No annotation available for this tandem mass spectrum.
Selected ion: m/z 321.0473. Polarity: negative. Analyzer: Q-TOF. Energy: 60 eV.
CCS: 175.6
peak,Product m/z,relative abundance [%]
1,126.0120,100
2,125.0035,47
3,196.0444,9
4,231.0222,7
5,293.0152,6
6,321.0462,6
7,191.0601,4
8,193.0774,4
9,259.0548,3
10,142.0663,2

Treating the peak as [M-H]- leaves a neutral of 321.0473 + 1.0073 = 322.0546 Da.
Elemental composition C15H15ClN2O2S (+0.9 ppm, RDBE 9), picked from 97 formulas within 10 ppm.
Going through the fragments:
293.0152 C13H10ClN2O2S-, loss of ethylene (C2H4)
196.0444 C9H10NO2S-, loss of C6H4ClN
126.0120 C6H5ClN-, loss of C9H9NO2S
Fragment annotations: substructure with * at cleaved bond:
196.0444 *S(=O)(=O)c1ccc2c(c1)CCCN2
126.0120 *Nc1cccc(Cl)c1
The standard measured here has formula C15H15ClN2O2S and structure O=S(=O)(Nc1cccc(Cl)c1)c1ccc2c(c1)CCCN2.
